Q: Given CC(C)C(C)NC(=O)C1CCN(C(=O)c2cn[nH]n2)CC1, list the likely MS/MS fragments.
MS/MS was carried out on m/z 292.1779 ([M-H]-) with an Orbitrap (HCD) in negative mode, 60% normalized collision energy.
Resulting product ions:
(41.9980,100) (CNO-)
(68.0247,37)
(197.1648,25)
(195.1490,20)
(65.9979,13)
